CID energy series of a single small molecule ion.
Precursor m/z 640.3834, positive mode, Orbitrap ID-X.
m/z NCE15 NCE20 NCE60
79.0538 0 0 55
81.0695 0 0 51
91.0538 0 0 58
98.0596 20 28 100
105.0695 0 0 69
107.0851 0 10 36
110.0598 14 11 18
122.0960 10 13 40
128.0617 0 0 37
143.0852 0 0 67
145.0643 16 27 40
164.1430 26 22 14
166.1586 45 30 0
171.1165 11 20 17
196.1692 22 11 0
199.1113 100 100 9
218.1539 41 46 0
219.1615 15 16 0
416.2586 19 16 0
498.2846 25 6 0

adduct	[M+H]+
formula	C37H53NO8
smiles	CON=C1CC2(CC3CC(CC=C(C)CC(C)C=CC=C4COC5C(O)C(C)=CC(C(=O)O3)C45O)O2)OC(C(C)=CC(C)C)C1C
name	Moxidectin
